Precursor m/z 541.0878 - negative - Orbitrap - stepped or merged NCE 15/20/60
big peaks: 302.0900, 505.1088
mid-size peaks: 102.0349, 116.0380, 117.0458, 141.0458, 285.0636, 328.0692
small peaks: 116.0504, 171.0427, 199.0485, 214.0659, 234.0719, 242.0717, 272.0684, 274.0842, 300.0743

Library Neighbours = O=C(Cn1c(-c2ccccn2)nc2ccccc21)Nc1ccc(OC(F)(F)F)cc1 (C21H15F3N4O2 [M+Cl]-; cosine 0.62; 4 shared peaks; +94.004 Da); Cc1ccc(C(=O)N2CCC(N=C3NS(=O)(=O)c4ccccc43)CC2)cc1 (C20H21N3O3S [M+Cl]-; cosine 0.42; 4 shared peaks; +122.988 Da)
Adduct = [M+Cl]-
Neutral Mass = 506.1177
Formula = C24H16F6N4O2
Fragments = 505.1088 C24H15F6N4O2-, 302.0900 C16H11F3N3-, 285.0636 C16H8F3N2-, 117.0458 C7H5N2-, 116.0380 C7H4N2-
Class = Stilbenes
Smiles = N#Cc1ccc(CC(=NNC(=O)Nc2ccc(OC(F)(F)F)cc2)c2cccc(C(F)(F)F)c2)cc1
Name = Metaflumizone
